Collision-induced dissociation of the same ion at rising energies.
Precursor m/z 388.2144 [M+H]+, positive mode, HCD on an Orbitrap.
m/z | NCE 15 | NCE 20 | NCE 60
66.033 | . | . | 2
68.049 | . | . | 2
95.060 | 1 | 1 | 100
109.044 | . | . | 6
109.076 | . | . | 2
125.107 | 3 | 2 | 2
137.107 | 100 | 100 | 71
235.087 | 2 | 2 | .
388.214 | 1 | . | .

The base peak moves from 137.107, C8H13N2+, at the lowest energy to 95.060, C5H7N2+, at the highest.
Annotate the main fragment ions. 137.107 C8H13N2+, 95.060 C5H7N2+. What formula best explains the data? C20H26FN5O2. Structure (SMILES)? CCCn1cc(CNC(=O)CN2CCN(Cc3ccc(F)cc3)C2=O)c(C)n1. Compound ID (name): 2-{3-[(4-FLUOROPHENYL)METHYL]-2-OXOIMIDAZOLIDIN-1-YL}-N-[(3-METHYL-1-PROPYL-1H-PYRAZOL-4-YL)METHYL]ACETAMIDE.
